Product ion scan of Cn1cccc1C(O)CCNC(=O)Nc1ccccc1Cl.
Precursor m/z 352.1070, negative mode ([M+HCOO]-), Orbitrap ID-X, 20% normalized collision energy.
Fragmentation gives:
BIG PEAKS, > 30 % | 44.0137 [CH2NO-] 179.0817 [C9H11N2O2-]
MID-SIZE PEAKS, 5–30 % | 41.9980 [CNO-] 44.9977 122.0605 [C7H8NO-] 126.0109 306.1005 [C15H17ClN3O2-]
